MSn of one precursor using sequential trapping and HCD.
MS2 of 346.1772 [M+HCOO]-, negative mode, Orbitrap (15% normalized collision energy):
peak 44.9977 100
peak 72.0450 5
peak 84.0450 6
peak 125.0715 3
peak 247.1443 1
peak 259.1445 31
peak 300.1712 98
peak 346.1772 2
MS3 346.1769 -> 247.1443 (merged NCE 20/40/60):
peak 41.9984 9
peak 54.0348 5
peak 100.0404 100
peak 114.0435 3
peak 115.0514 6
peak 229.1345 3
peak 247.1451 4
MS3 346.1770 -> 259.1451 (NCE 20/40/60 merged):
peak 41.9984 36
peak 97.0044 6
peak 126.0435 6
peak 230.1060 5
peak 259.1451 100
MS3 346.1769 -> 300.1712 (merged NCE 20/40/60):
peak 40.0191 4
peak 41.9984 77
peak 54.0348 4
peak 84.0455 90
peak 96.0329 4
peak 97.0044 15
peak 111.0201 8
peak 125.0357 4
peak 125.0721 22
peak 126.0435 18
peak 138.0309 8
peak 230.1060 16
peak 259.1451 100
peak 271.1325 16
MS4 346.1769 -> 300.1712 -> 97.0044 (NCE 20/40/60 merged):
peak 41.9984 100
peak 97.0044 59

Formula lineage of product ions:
C18H24N3O4- -(CH2O2)-> C17H22N3O2-
Empirical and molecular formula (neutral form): C17H23N3O2. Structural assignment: CCc1onc(C)c1NC(=O)NC(C)c1cc(C)cc(C)c1.
